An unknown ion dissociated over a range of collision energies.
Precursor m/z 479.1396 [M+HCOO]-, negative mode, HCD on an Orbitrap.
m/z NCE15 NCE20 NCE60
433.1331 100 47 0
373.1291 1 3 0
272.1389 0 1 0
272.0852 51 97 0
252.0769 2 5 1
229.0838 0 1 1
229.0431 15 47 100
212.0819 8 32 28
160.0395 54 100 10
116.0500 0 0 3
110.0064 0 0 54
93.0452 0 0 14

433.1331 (C23H21N4O3S-) rules the low-energy spectrum, and 229.0431 (C12H9N2OS-) rules the high-energy one.
1. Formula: C23H22N4O3S
2. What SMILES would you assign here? O=C(CNC(=O)c1ccccc1)NCCSc1ccc(C(=O)Nc2ccccc2)cn1
3. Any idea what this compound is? N-PHENYL-6-({2-[2-(PHENYLFORMAMIDO)ACETAMIDO]ETHYL}SULFANYL)PYRIDINE-3-CARBOXAMIDE
